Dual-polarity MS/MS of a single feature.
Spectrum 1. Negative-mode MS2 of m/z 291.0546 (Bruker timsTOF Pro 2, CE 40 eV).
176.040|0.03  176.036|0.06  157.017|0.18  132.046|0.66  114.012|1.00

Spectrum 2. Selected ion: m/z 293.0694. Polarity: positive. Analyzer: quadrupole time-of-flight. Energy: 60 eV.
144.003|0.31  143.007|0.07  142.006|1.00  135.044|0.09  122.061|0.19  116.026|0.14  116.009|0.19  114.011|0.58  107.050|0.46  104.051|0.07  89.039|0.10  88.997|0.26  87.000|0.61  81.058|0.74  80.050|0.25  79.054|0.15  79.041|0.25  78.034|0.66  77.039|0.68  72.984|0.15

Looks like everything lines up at 292.0619 from 291.0546 as [M-H]-; 292.0621 from 293.0694 as [M+H]+ neutral.
formula: C14H13ClN2O3
fragments: from the [M-H]- precursor, 176.036 C9H6NO3-, 157.017 C6H6ClN2O-, 132.046 C8H6NO-, 114.012 C5H5ClN-
smiles: Cc1ccc(C(=O)O)cc1NC(=O)c1cc(Cl)cn1C
